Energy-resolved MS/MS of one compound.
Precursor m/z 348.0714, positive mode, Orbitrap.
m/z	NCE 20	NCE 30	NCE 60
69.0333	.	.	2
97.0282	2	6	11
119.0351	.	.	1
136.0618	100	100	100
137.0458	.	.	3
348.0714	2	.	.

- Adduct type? [M+H]+
- Write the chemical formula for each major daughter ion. 136.0618 C5H6N5+, 97.0282 C5H5O2+
- what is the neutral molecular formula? C10H14N5O7P
- What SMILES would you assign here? Nc1ncnc2c1ncn2C1OC(COP(=O)(O)O)C(O)C1O
- Title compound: 5'-adenylic acid
